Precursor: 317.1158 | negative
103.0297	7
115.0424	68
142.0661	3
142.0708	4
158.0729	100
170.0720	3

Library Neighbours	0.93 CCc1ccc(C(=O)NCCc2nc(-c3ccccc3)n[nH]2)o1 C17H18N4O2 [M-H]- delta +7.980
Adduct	[M-H]-
Formula	C17H14N6O
Fragments	170.0720 C10H8N3-, 158.0729 C9H8N3-, 103.0297 C6H3N2-
Groups	amide, nitrile, benzene ring, pyridine
Smiles	N#Cc1ccc(C(=O)NCCc2nc(-c3ccccc3)n[nH]2)nc1
Name	5-cyano-N-[2-(3-phenyl-1H-1,2,4-triazol-5-yl)ethyl]pyridine-2-carboxamide
Instrument	Bruker timsTOF Pro 2
Collision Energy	60 eV
Ccs	179.6
